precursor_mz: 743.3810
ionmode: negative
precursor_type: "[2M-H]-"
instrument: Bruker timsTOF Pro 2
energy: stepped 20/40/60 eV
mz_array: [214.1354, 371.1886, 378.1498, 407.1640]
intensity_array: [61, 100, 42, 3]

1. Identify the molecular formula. C23H24N4O
2. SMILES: Cc1ccc2[nH]c(C3CCCN(C(=O)Cc4c[nH]c5ccccc45)C3)nc2c1
